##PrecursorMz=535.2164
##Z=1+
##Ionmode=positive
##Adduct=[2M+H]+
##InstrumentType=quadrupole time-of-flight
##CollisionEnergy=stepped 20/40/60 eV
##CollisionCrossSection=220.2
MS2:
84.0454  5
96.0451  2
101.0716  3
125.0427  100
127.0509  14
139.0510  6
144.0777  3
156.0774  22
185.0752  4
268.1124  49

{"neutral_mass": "267.1041", "precursor_ion": "C24H35N6O4S2+", "fragments": "156.0774 C6H10N3O2+, 127.0509 C5H7N2O2+, 125.0427 C7H9S+", "formula": "C12H17N3O2S", "rdbe": "6", "groups": "lactam; urea; thiophene", "smiles": "CCc1ccc(CNC(=O)NC2CNC(=O)C2)s1"}
